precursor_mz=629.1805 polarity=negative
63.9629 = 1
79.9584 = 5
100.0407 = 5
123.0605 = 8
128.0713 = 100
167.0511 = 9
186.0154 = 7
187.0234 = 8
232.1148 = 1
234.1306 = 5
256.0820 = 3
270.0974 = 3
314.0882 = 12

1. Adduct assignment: [2M-H]-
2. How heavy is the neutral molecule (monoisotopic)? 315.0941
3. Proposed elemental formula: C14H18FNO4S
4. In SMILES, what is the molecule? Cc1ccc(CS(=O)(=O)N(CC(=O)O)C2CCC2)cc1F
5. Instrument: Bruker timsTOF Pro 2
6. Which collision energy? 60 eV
7. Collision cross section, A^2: 241.2
